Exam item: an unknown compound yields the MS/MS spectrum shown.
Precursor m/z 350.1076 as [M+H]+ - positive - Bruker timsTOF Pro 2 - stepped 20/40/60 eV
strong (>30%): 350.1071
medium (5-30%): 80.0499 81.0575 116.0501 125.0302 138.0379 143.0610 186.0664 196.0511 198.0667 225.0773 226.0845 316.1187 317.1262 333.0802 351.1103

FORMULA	C18H15N5OS
SMILES	Cc1ccc(SCc2nc3c(cnn3-c3ccccc3)c(=O)[nH]2)nc1
